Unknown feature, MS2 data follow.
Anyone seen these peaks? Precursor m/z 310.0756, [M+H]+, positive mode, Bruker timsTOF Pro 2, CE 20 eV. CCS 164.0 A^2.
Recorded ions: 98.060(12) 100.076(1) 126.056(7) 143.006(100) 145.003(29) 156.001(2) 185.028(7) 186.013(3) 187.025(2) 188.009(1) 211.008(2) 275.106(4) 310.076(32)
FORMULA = C14H13ClFN3O2
SMILES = CC1(c2nc(Cc3ccc(F)cc3Cl)no2)CCNC1=O
